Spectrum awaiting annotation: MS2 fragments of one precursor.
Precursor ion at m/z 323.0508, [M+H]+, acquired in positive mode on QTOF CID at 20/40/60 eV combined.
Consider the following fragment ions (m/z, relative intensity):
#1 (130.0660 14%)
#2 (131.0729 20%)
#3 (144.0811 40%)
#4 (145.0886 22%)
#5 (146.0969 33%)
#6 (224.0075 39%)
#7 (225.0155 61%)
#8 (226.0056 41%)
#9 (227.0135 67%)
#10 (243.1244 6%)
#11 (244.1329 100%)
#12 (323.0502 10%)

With [M+H]+ as the ion type, we get M = 323.0508 - 1.0073 = 322.0435.
Elemental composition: C13H15BrN4O, +1.9 ppm, RDBE 8.
Main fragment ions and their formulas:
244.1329 C13H16N4O+, loss of a bromine radical (Br)
243.1244 C13H15N4O+, loss of hydrogen bromide (BrH)
225.0155 C10H12BrN+, loss of C3H4N3O
224.0075 C10H11BrN+, loss of C3H5N3O
146.0969 C10H12N+, loss of C3H4BrN3O
145.0886 C10H11N+, loss of C3H5BrN3O
144.0811 C10H10N+, loss of C3H6BrN3O
Everything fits c1c(C)c(Br)cc2c1CCCN2Cc1nc(=O)[nH][nH]1, a C13H15BrN4O molecule.
